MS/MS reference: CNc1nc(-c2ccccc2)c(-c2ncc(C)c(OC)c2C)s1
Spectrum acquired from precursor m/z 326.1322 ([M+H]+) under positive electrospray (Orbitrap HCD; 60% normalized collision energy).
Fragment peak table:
[(254.0633 999)  (182.0634 366)  (237.1023 302)  (310.1010 227)[C17H16N3OS+]  (190.0975 190)  (222.0914 175)  (211.0992 175)  (209.1075 134)  (238.1103 133)  (121.0106 132)  (255.0690 127)  (210.0914 108)  (269.0742 103)  (120.0807 94)[C8H10N+]  (208.0666 93)  (296.0854 87)[C16H14N3OS+]]
